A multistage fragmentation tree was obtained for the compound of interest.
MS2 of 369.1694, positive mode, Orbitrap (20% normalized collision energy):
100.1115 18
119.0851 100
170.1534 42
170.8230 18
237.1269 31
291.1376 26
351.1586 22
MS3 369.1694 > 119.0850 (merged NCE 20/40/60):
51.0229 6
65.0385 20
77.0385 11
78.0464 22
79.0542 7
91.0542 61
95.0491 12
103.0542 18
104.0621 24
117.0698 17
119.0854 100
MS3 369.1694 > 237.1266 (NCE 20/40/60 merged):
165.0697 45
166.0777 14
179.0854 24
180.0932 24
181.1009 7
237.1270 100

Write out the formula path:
C22H25O5+ -(C13H14O5)-> C9H11+
C22H25O5+ -(C5H8O4)-> C17H17O+
{"adduct": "[M+H-H2O]+", "formula": "C22H26O6", "smiles": "CCc1ccc(Cc2ccc3c(c2)C2(OC3)OC(CO)C(O)C(O)C2O)cc1", "name": "Tofogliflozin"}
